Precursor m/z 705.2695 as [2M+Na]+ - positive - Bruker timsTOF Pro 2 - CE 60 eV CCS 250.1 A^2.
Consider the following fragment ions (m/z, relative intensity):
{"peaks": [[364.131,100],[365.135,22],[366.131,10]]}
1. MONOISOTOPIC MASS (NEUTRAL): 341.1409
2. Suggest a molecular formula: C15H23N3O4S
